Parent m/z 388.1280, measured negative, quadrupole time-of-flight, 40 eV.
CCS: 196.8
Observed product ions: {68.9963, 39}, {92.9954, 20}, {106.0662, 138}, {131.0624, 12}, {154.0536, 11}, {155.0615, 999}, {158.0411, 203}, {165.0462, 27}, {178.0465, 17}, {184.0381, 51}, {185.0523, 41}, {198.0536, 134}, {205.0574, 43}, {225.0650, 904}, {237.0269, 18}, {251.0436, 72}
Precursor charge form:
[M-H]-
Possible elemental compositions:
C20H18F3N3O2 (+0.4 ppm), C9H21ClF5N7O2 (-3.3 ppm), C18H20FN5O2S (+8.0 ppm), C25H18F3N (-9.9 ppm); 114 CHNOPSFCl formulas within 10 ppm
Give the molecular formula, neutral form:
C20H18F3N3O2
Compound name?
N-(4-ethoxyphenyl)-1-(2-methylphenyl)-5-(trifluoromethyl)-1H-pyrazole-4-carboxamide
Molecular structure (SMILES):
CCOc1ccc(NC(=O)c2cnn(-c3ccccc3C)c2C(F)(F)F)cc1
